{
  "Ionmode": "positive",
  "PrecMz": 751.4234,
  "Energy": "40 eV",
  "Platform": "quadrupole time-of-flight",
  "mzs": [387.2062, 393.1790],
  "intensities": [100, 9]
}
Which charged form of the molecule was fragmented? [2M+Na]+. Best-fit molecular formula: C20H29FN2O3.
